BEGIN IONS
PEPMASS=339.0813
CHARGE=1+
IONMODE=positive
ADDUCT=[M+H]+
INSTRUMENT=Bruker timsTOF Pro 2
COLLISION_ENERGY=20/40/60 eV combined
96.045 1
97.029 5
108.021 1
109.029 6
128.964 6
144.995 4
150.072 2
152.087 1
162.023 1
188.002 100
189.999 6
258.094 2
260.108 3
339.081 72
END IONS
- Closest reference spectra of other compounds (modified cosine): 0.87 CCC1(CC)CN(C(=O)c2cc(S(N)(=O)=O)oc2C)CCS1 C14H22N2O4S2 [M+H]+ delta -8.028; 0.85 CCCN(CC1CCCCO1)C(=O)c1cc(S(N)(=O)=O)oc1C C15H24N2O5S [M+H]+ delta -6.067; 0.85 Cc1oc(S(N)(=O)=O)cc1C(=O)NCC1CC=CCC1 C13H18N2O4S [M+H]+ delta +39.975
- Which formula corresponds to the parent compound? C15H15FN2O4S
- What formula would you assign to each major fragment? 188.002 C6H6NO4S+, 144.995 C5H5O3S+, 128.964 C4HO3S+, 109.029 C6H5O2+
- Best-matching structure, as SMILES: c1c(S(N)(=O)=O)oc(C)c1C(=O)Nc1ccc(C2CC2)c(F)c1
